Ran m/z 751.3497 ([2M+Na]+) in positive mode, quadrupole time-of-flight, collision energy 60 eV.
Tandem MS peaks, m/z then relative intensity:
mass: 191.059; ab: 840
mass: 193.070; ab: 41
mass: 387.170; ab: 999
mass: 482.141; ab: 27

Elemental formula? C19H25FN2O4. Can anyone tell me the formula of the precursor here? C38H50F2N4NaO8+. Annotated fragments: 191.059 C8H9FN2NaO+. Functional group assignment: carboxylic acid; amide; benzene ring; aryl fluoride. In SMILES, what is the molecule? CC(=O)Nc1ccc(F)c(NC(=O)C(C)(CC(=O)O)C2CCCCC2)c1. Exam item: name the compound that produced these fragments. 3-cyclohexyl-3-[(5-acetamido-2-fluorophenyl)carbamoyl]-3-methylpropanoic acid.
